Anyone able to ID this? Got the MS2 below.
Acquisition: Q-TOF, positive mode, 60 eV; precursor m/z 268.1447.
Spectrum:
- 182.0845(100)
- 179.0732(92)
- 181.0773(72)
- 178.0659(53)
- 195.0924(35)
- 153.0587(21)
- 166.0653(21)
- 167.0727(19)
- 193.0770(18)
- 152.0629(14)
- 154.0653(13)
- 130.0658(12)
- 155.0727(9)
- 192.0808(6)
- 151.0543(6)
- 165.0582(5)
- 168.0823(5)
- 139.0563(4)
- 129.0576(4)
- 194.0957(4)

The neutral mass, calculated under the [M+H]+ assumption, is 268.1447 - 1.0073 = 267.1374 Da.
Taking C16H17N3O from the 12 candidates at 10 ppm (+1.0 ppm error, RDBE 10).
How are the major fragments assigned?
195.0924 C13H11N2+, loss of C3H7NO
193.0770 C13H9N2+, loss of C3H9NO
192.0808 C14H10N+, loss of C2H8N2O
182.0845 C12H10N2+, loss of C4H8NO
181.0773 C12H9N2+, loss of C4H9NO
179.0732 C13H9N+, loss of C3H9N2O
178.0659 C13H8N+, loss of C3H10N2O
167.0727 C12H9N+, loss of C4H9N2O
166.0653 C12H8N+, loss of C4H10N2O
Give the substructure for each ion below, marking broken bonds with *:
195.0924 *Cn1c2ccccc2c2cc(N*)ccc21
193.0770 *Cn1c2ccccc2c2cc(N*)ccc21
192.0808 *c1ccc2c(c1)c1ccccc1n2CC
182.0845 *Nc1ccc2c(c1)c1ccccc1n2*
Record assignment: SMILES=CCn1c2ccccc2c2cc(NC(=O)CN)ccc21; formula=C16H17N3O
